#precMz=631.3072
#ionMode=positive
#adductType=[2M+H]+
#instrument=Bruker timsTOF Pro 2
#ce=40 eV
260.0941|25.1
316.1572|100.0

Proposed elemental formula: C16H18FN5O. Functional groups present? nitrile; urea; benzene ring; pyrazole; aryl fluoride. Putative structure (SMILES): CC(C)(C)n1cc(C#N)c(NC(=O)NCc2cccc(F)c2)n1.
